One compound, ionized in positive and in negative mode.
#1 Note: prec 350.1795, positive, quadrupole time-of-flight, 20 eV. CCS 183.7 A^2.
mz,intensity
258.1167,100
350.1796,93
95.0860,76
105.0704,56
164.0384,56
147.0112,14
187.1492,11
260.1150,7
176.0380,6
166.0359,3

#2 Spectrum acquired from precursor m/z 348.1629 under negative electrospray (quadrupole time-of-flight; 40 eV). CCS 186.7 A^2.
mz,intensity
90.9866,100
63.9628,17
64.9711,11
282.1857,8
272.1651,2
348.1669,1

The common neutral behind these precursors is 349.1722 from 350.1795 as [M+H]+; 349.1702 from 348.1629 as [M-H]-.
Question: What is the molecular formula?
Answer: C19H27NO3S
Question: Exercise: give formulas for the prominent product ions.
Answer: from the [M+H]+ precursor, 258.1167 C12H20NO3S+, 164.0384 C5H10NO3S+, 147.0112 C5H7O3S+, 105.0704 C8H9+, 95.0860 C7H11+
Question: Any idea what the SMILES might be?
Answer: Cc1ccccc1C1(CNC(=O)C2CCS(=O)(=O)C2)CCCCC1
